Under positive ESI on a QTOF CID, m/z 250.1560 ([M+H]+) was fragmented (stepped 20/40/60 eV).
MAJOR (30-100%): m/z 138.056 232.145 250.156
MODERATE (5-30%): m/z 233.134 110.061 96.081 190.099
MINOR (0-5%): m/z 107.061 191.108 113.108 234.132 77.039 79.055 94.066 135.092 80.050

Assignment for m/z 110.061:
C6H8NO+
Which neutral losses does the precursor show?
H2O (water) to 232.145
What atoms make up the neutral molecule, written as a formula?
C13H19N3O2
Identify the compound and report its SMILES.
Cc1cc(CCC(=O)N2CC3CCC3(N)C2)no1
What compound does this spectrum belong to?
rac-1-[(1R,5S)-1-amino-3-azabicyclo[3.2.0]heptan-3-yl]-3-(5-methyl-1,2-oxazol-3-yl)propan-1-one
